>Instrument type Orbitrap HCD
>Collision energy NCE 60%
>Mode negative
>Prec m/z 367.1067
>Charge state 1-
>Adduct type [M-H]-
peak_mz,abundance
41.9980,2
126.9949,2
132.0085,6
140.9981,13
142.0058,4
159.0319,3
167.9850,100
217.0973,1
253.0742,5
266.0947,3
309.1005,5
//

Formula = C17H21ClN2O5
Groups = carboxylic acid; amide; benzene ring; piperidine; aryl chloride
Smiles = CCC(=O)N1CCCCC1C(=O)Nc1ccc(OCC(=O)O)c(Cl)c1
